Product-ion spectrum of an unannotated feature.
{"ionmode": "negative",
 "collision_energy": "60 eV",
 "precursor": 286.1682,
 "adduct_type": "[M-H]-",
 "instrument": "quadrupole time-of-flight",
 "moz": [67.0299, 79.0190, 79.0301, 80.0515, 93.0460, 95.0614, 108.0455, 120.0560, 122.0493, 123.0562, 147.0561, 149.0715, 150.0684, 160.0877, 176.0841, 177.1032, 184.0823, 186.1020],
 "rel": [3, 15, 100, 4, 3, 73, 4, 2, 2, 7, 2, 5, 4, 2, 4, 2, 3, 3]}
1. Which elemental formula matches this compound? C15H21N5O
2. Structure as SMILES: Cc1[nH]nc(C(=O)N2CCCCC2c2ccnn2C)c1C
